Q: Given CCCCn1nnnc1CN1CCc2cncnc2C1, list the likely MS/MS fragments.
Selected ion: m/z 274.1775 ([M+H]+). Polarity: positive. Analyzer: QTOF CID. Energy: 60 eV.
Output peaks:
Abundant (> 30 %) | 119.061 [C7H7N2+], 148.088 [C8H10N3+]
Less abundant (5–30 %) | 92.051 [C6H6N+], 93.045 [C5H5N2+], 94.066, 107.061 [C6H7N2+], 121.077 [C7H9N2+], 132.057 [C7H6N3+], 133.064 [C7H7N3+], 134.072 [C7H8N3+], 146.072 [C8H8N3+]
Low abundance (≤ 5 %) | 80.050, 104.051 [C7H6N+], 108.069 [C6H8N2+], 131.062 [C8H7N2+], 135.080 [C7H9N3+]
